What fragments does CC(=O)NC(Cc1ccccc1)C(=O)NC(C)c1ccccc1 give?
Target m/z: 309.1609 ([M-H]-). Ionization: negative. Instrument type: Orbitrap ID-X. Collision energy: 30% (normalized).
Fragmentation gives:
{"peak_mz": [250.1238, 58.0293, 118.0658, 131.0498, 41.9980, 267.1505, 146.0607, 175.0873, 147.0812],
 "height": [100, 21, 15, 15, 7, 6, 5, 4, 3],
 "ann": ["C17H16NO-", "C2H4NO-", "C8H8N-", "C9H7O-", "CNO-", "C17H19N2O-", "C9H8NO-", "C10H11N2O-", "C10H11O-"]}
